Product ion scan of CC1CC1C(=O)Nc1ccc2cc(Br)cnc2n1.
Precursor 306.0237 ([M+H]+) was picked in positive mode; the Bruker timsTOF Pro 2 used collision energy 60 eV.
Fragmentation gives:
[83.0499, 11] [C5H7O+]
[100.0183, 5]
[118.0528, 18]
[127.0295, 10] [C8H3N2+]
[128.0369, 13] [C8H4N2+]
[144.0560, 23] [C8H6N3+]
[145.0638, 62]
[179.9445, 21]
[206.9557, 100] [C8H4BrN2+]
[223.9824, 60] [C8H7BrN3+]
[224.9660, 4]
